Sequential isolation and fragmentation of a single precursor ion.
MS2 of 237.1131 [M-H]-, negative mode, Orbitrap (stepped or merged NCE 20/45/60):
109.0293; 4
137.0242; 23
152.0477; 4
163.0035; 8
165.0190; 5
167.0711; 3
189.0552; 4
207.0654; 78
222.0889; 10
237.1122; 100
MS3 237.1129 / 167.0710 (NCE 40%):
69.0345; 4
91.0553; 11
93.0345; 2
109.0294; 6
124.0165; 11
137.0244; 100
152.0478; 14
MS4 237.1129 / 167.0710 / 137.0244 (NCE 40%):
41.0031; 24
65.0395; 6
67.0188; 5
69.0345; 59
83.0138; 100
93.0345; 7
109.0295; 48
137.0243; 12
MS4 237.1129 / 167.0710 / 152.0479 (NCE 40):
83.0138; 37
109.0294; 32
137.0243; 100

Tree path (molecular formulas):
C13H17O4-, minus C4H6O gives C9H11O3-, minus C2H6 gives C7H5O3-
C13H17O4-, minus C4H6O gives C9H11O3-, minus CH3 gives C8H8O3-
formula: C13H18O4
class: Organic oxygen compounds > Organooxygen compounds > Carbonyl compounds
np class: Polyketides > Phloroglucinols > Acyl phloroglucinols
smiles: CCCC(=O)c1c(OC)cc(O)c(CC)c1O
name: Deoxyphomalone
reported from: Leptosphaeria etheridgei
